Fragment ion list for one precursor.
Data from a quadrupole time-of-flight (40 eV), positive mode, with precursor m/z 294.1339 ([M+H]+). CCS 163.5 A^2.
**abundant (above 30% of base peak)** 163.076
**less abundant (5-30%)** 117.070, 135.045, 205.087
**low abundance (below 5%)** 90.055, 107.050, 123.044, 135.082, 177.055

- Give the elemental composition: C15H19NO5
- Best-matching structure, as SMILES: O=C(O)CCNC(=O)CCc1ccc2c(c1)OCCCO2
